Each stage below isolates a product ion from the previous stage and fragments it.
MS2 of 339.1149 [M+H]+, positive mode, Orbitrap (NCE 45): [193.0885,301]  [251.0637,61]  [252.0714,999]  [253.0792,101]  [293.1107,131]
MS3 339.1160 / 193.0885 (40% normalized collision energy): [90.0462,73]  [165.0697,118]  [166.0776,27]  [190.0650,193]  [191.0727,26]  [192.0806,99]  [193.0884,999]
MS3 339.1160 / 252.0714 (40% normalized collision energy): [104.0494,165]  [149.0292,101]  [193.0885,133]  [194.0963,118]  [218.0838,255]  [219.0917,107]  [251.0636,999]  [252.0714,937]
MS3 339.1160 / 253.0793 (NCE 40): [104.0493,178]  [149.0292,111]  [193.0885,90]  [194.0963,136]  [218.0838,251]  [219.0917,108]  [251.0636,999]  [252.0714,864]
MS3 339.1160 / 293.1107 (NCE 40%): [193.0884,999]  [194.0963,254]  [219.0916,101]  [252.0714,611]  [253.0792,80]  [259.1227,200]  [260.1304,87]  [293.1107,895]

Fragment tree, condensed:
C19H19N2O2S+, minus C4H7O2 gives C15H12N2S+
C19H19N2O2S+, minus C4H6O2 gives C15H13N2S+
C19H19N2O2S+, minus CH2O2 gives C18H17N2S+
Formula: C19H18N2O2S
Name: 2-[(4,5-diphenyl-1H-imidazol-2-yl)sulfanyl]butanoic acid
Smiles: CCC(Sc1nc(-c2ccccc2)c(-c2ccccc2)[nH]1)C(=O)O
